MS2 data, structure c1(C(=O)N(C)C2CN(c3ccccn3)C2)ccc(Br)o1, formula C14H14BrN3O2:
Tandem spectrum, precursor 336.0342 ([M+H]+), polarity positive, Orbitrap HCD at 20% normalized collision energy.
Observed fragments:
peaks = [(107.0603,2),(133.0759,52),(185.9549,3),(241.9812,4),(256.1081,5),(318.0239,5),(336.0341,100)]
